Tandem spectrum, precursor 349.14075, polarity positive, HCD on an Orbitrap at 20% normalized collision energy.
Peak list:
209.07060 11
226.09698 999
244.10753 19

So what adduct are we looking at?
[M+H]+
Monoisotopic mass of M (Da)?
348.1335
What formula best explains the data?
C18H16N6O2
Determine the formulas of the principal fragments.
226.09698 C13H12N3O+
Enter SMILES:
O=C(NCc1cccc(CNC(=O)c2cnccn2)c1)c1cnccn1
